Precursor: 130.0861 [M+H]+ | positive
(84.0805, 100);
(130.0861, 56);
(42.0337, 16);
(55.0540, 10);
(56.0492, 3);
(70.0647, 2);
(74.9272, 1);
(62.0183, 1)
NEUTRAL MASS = 129.0790
CANDIDATE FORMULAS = C6H11NO2 (-1.2 ppm)
FORMULA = C6H11NO2
DIAGNOSTIC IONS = 70.0647 = pyrrolinium (proline/pyrrolidine immonium)
RDBE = 2
GROUPS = carboxylic acid, tertiary amine, pyrrolidine
SMILES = O=C(O)CN1CCCC1
NAME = 2-(Pyrrolidin-1-yl)acetic acid
INSTRUMENT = Orbitrap ID-X
COLLISION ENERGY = NCE 20/30/60 merged
